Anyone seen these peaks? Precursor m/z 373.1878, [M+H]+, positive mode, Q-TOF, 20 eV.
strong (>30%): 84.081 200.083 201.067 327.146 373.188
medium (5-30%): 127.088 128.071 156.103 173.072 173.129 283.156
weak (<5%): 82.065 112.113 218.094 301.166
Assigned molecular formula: C19H24N4O4. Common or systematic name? ethyl 4-[2-(3-methyl-4-oxo-3,4-dihydrophthalazin-1-yl)acetamido]piperidine-1-carboxylate. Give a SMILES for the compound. CCOC(=O)N1CCC(NC(=O)Cc2nn(C)c(=O)c3ccccc23)CC1.
